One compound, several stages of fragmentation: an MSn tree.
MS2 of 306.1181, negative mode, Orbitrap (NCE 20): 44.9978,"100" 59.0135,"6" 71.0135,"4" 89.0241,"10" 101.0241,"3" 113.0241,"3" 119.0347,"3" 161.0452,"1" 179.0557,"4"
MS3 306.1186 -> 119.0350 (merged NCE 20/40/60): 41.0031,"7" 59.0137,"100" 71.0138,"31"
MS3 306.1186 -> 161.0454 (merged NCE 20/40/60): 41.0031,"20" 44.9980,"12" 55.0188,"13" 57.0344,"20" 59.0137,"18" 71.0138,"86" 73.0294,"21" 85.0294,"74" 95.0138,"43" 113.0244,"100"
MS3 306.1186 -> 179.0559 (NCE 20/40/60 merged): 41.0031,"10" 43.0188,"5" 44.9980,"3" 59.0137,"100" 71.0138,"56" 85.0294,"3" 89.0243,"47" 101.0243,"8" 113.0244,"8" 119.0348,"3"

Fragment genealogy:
C12H20NO8- -(C8H13NO4)-> C4H7O4-
C12H20NO8- -(C6H11NO3)-> C6H9O5-
C12H20NO8- -(C6H9NO2)-> C6H11O6-
Q: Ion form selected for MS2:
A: [M+HCOO]-
Q: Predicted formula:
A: C11H19NO6
Q: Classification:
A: Organooxygen compounds / Carbohydrates and carbohydrate conjugates
Q: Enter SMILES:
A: CC(C#N)C(C)OC1OC(CO)C(O)C(O)C1O
